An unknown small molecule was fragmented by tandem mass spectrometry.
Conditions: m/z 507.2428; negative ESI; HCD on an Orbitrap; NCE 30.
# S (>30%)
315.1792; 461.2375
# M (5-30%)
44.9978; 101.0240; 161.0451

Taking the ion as [M+HCOO]-, the neutral mass is 507.2428 - 44.9982 = 462.2446 Da.
Exam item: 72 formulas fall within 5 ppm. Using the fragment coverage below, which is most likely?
C23H39FO6S -1.2 ppm, 100%
C19H30N10O4 -1.2 ppm, 100%
C22H38O10 -4.1 ppm, 100%
Result: C22H38O10 (-4.1 ppm, RDBE 4). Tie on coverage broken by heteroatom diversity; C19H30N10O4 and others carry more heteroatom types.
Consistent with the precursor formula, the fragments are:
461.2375 C22H37O10-, loss of formic acid from the adduct (CH2O2)
315.1792 C16H27O6-, loss of C7H12O6
161.0451 C6H9O5-, loss of C17H30O7
101.0240 C4H5O3-, loss of C19H34O9
44.9978 CHO2-, loss of C22H38O10
The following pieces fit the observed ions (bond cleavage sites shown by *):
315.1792 *OCC1OC(OCC2CCC3CC2C3(C)C)C(O)C(O)C1O
161.0451 *OC1OC(C)C(O)C(O)C1O
101.0240 *OC(C)C(O)C(*)O
Classification: Lipids and lipid-like molecules / Prenol lipids
Conclusion: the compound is C(OC1OC(COC2OC(C)C(O)C(O)C2O)C(O)C(O)C1O)C1CCC2CC1C2(C)C, formula C22H38O10.
